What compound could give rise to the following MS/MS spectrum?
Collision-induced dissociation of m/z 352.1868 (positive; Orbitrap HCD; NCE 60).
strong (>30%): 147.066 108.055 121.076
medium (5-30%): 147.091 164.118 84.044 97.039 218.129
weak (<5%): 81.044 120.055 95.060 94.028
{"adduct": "[M+H]+", "formula": "C18H21N7O", "name": "3-({IMIDAZO[1,2-A]PYRAZIN-3-YL}AMINO)-1-[4-(PYRIDIN-2-YL)PIPERAZIN-1-YL]PROPAN-1-ONE", "smiles": "O=C(CCNc1cnc2cnccn12)N1CCN(c2ccccn2)CC1"}
